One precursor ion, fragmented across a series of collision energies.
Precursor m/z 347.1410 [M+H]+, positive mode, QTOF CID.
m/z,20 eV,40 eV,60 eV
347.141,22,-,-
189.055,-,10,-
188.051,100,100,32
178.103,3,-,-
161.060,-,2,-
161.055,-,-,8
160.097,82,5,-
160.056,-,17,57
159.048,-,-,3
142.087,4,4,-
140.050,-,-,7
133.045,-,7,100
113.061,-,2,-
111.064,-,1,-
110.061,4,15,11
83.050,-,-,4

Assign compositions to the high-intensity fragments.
188.051 C11H7FNO+, 160.097 C7H14NO3+, 160.056 C10H7FN+, 110.061 C6H8NO+
Determine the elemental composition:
C18H19FN2O4
SMILES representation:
COCC1(C(=O)O)CCN(C(=O)c2c[nH]cc2-c2ccc(F)cc2)C1
